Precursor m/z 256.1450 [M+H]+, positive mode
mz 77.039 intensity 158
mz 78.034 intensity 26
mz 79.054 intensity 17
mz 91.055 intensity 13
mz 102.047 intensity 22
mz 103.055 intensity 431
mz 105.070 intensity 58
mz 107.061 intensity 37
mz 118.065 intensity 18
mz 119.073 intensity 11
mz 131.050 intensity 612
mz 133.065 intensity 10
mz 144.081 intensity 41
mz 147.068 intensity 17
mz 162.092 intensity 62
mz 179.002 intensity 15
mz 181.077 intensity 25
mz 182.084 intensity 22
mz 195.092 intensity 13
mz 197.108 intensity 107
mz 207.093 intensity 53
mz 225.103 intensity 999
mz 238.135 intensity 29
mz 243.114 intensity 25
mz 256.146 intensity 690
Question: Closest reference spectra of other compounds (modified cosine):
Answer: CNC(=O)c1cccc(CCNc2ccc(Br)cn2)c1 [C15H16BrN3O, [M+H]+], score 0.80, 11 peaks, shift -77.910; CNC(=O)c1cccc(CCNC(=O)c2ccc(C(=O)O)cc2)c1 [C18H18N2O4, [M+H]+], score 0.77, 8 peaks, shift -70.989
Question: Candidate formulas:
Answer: C15H17N3O (+2.2 ppm), C13H22NO2P (-4.3 ppm), C9H19F2N3O3 (-6.8 ppm), C10H17F4N3 (+7.3 ppm); 11 CHNOPSFCl formulas within 10 ppm
Question: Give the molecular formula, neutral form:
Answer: C15H17N3O
Question: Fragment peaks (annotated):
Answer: 225.103 C14H13N2O+, 197.108 C13H13N2+, 131.050 C9H7O+, 103.055 C8H7+, 77.039 C6H5+
Question: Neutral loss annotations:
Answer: CH5N (methylamine) to 225.103
Question: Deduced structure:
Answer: CNC(=O)c1cccc(CCNc2ccccn2)c1
Question: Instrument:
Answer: Bruker timsTOF Pro 2
Question: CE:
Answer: stepped 20/40/60 eV
Question: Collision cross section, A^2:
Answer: 153.8
